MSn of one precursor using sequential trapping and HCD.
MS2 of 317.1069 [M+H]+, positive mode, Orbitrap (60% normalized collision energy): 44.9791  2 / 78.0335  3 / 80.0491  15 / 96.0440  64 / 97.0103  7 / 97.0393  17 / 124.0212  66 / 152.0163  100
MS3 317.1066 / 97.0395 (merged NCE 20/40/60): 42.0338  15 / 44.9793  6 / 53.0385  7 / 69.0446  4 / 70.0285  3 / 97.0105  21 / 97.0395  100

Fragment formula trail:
C15H17N4O2S+, minus C11H12N2OS gives C4H5N2O+
Q: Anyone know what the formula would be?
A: C15H16N4O2S
Q: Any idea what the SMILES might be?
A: CSc1ncccc1C(=O)N1CCC(Oc2ncccn2)C1
